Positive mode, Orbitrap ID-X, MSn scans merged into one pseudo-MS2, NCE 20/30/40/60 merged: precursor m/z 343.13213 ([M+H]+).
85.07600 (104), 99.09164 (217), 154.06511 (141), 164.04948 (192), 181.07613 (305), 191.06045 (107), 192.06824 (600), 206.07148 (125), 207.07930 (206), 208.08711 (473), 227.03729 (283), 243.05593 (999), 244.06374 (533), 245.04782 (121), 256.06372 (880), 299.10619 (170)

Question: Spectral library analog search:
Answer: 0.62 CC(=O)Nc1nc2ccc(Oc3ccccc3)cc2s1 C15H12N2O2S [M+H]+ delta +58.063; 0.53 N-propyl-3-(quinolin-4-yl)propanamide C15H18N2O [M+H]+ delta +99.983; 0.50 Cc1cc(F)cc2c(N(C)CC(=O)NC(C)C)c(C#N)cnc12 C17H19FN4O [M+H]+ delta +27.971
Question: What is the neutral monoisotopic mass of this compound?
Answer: 342.1247
Question: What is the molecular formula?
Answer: C18H19ClN4O
Question: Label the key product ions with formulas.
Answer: 256.06372 C14H11ClN3+; 244.06374 C13H11ClN3+; 192.06824 C13H8N2+
Question: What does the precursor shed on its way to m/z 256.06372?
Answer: C4H9NO
Question: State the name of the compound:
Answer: Clozapine N-oxide
Question: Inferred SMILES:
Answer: C[N+]1([O-])CCN(C2=Nc3cc(Cl)ccc3Nc3ccccc32)CC1
